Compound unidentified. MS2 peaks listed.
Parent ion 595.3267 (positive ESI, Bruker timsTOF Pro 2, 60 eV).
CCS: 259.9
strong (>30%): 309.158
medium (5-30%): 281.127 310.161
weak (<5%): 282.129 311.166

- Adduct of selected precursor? [2M+Na]+
- Formula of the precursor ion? C34H44N4NaO4+
- How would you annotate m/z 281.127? C15H18N2NaO2+
- Predicted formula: C17H22N2O2
- What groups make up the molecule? amide; benzene ring
- SMILES: O=C(NC1CCCC1C(N)=O)c1ccc(C2CCC2)cc1
